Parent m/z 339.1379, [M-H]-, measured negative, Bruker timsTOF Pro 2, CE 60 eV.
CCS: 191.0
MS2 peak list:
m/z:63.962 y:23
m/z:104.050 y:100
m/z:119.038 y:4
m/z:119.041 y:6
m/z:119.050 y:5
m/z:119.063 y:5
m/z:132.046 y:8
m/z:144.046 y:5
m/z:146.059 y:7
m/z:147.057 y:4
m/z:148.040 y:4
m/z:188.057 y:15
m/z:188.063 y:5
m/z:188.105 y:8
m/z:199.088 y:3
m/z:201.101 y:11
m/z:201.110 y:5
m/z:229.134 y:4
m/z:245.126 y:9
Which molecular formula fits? C16H24N2O4S. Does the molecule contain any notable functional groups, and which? amide, alcohol, aniline nitrogen, sulfonamide, benzene ring. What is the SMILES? CC(C)CC(CO)NC(=O)c1ccc(N2CCCS2(=O)=O)cc1.
